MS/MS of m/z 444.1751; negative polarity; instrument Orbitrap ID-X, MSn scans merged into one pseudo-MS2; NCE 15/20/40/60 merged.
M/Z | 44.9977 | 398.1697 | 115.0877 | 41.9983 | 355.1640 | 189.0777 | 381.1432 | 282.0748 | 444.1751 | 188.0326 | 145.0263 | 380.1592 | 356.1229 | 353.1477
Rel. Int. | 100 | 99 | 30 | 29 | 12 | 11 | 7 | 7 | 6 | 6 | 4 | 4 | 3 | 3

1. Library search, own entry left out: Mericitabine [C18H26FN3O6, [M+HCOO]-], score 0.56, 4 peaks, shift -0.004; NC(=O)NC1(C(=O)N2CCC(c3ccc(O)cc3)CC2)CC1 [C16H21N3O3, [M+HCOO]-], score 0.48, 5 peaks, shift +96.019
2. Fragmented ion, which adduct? [M+HCOO]-
3. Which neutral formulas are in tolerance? C19H24F3N3O3 (-0.2 ppm), C11H26ClF4N7O2 (-0.9 ppm), C13H29N5O7S (-4.7 ppm); 50 CHNOPSFCl formulas within 5 ppm
4. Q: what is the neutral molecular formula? C19H24F3N3O3
5. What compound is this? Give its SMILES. CC(C)N(CC(N)=O)C(=O)C1CCN(C(=O)c2ccc(C(F)(F)F)cc2)CC1
